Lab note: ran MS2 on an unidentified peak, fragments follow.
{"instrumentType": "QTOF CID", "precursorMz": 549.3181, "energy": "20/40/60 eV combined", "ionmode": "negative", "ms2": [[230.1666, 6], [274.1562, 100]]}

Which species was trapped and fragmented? [2M-H]-. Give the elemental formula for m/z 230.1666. C14H20N3-. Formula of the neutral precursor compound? C15H21N3O2. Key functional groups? carboxylic acid, piperidine, pyrimidine. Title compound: 3-[1-(2-cyclopropylpyrimidin-4-yl)piperidin-3-yl]propanoic acid. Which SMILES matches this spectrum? C1(CCC(=O)O)CCCN(c2ccnc(C3CC3)n2)C1.
